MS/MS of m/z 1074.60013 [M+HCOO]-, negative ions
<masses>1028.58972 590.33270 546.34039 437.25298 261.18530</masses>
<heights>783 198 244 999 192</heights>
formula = C56H87NO16
groups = ester, lactone, lactam, ketone, alcohol, methoxy, piperidine
smiles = COC1CC2CCC(C)C(O)(O2)C(=O)C(=O)N2CCCCC2C(=O)OC(C(C)CC2CCC(OC(=O)C(C)(CO)CO)C(OC)C2)CC(=O)C(C)C=C(C)C(O)C(OC)C(=O)C(C)CC(C)C=CC=CC=C1C
name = Temsirolimus
instrument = Orbitrap ID-X
collision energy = NCE 15
